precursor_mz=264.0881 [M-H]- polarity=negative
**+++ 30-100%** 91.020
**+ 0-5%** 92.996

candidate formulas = C13H15NO5 (+1.3 ppm), C11H17F2NO2S (+2.2 ppm), C8H16ClF4N3 (-5.7 ppm); 15 CHNOPSFCl formulas within 10 ppm
formula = C13H15NO5
groups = ester, amide, phenol, benzene ring
smiles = CN(C(=O)COC(=O)c1ccc(O)cc1O)C1CC1
name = [cyclopropyl(methyl)carbamoyl]methyl 2,4-dihydroxybenzoate
instrument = Bruker timsTOF Pro 2
collision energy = 60 eV
ccs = 161.6
